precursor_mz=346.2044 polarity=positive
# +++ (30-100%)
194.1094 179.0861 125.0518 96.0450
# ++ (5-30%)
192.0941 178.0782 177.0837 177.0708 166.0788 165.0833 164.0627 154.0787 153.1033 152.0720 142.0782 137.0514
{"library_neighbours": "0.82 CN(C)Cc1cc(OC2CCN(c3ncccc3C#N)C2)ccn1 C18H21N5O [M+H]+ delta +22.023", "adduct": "[M+H]+", "candidate_formulas": "C18H24FN5O (+1.8 ppm), C17H29ClFN3O (-3.5 ppm), C10H28FN7O3S (+3.7 ppm), C13H30F2N3O3P (-6.3 ppm), C12H29ClFN5O3 (+8.2 ppm); 27 CHNOPSFCl formulas within 10 ppm", "formula": "C18H24FN5O", "fragments": "194.1094 C10H13FN3+; 125.0518 C6H6FN2+; 96.0450 C5H6NO+", "smiles": "CCc1ncnc(N2CCC(Oc3ccnc(CN(C)C)c3)C2)c1F", "instrument": "Bruker timsTOF Pro 2", "collision_energy": "60 eV", "ccs": "185.4"}
